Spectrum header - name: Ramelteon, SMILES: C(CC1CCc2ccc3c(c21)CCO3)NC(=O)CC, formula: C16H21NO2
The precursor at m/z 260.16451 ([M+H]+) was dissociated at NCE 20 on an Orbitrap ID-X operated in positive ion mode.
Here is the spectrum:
Mass, Abundance, assignment
204.13852, 100.0, C13H18NO+
260.16507, 34.0, C16H22NO2+
187.11194, 13.5, C13H15O+
161.09611, 6.3, C11H13O+
159.08050, 6.1, C11H11O+
57.03334, 3.5, C3H5O+
